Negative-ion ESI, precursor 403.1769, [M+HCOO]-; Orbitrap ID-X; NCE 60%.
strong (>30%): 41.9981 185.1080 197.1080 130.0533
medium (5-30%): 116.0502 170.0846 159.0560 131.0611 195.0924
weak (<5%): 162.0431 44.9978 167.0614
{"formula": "C22H22N4O", "smiles": "c1ccc2nc(CC3CCN(C(=O)c4ccc(C#N)cc4C)CC3)[nH]c2c1"}
